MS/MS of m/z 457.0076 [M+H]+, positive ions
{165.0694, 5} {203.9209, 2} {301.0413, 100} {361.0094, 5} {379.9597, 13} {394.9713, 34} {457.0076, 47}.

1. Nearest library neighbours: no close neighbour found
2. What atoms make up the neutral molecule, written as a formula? C17H15BrClFN4O3
3. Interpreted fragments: 394.9713 C15H10BrClFN4O+; 379.9597 C15H9BrClFN3O+; 361.0094 C15H11BrFN4O+
4. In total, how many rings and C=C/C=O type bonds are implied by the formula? 11
5. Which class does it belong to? Organoheterocyclic compounds > Benzimidazoles
6. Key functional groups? amide, alcohol, aniline nitrogen, benzene ring, imidazole, aryl fluoride, aryl chloride
7. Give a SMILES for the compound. Cn1cnc2c(F)c(Nc3ccc(Br)cc3Cl)c(C(=O)NOCCO)cc21
8. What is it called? Selumetinib
9. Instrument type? Orbitrap ID-X
10. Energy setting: 20% (normalized)
